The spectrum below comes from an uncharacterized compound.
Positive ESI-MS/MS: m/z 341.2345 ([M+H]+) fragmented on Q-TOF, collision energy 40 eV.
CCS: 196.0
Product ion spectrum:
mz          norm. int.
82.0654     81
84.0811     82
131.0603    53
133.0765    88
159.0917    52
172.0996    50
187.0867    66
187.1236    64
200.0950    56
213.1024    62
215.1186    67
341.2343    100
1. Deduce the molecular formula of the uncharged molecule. C20H28N4O
2. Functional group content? secondary amine; tertiary amine; benzene ring; piperidine
3. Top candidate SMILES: C1CCCCN1Cc1cccc(-c2noc(C3CCCNC3C)n2)c1
